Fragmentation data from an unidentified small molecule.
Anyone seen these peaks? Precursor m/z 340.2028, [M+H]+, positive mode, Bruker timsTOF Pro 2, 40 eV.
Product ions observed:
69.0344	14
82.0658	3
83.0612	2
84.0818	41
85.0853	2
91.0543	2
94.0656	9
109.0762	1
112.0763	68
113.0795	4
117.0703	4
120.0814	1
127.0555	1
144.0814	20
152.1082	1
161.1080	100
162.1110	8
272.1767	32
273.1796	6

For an [M+H]+ ion, the uncharged species has mass 340.2028 - 1.0073 = 339.1955 Da.
Accurate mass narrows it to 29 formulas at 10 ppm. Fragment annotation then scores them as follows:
C17H26FN3O3 -0.9 ppm, 65%
C20H25N3O2 +2.5 ppm, 75%
C15H26ClN7 +5.0 ppm, 54%
C13H22FN9O +7.0 ppm, 75%
C17H29N3O2S -7.4 ppm, 65%
Tie-break: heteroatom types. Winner C20H25N3O2 (+2.5 ppm, RDBE 10); runner-up C13H22FN9O needs more element kinds.
Proposed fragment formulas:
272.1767 C16H22N3O+, loss of C4H4O
161.1080 C10H13N2+, loss of C10H13NO2
117.0703 C9H9+, loss of C11H17N3O2
112.0763 C6H10NO+, loss of C14H16N2O
94.0656 C6H8N+, loss of C14H18N2O2
84.0818 C5H10N+, loss of C15H16N2O2; tetrahydropyridinium (piperidine type)
82.0658 C5H8N+, loss of C15H18N2O2
69.0344 C4H5O+, loss of C16H21N3O
Substructures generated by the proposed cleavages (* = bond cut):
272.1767 *N1CCC(c2nc(CCCc3ccccc3)no2)CC1
117.0703 *CCCc1ccccc1
84.0818 *C1CCN(*)CC1
82.0658 *C1CCN(*)CC1
Note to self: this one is O=C(C1CC1)N1CCC(c2nc(CCCc3ccccc3)no2)CC1, C20H25N3O2.
